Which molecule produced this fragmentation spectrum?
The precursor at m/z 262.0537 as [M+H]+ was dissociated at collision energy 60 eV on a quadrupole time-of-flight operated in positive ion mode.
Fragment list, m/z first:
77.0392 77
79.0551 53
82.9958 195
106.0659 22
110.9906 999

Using [M+H]+, the arithmetic 262.0537 - 1.0073 gives 261.0464 Da for M.
formula_candidates=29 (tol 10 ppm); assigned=C13H11NO3S; error=+1.8 ppm; rdbe=9
So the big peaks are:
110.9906 C5H3OS+, loss of C8H9NO2
82.9958 C4H3S+, loss of C9H9NO3
79.0551 C6H7+, loss of C7H5NO3S
77.0392 C6H5+, loss of C7H7NO3S; phenyl
Which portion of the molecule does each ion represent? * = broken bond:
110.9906 *C(=O)c1cccs1
82.9958 *c1cccs1
79.0551 *c1ccccc1
77.0392 *c1ccccc1
Final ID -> O=C(NC(C(=O)O)c1ccccc1)c1cccs1 | C13H11NO3S
Spatial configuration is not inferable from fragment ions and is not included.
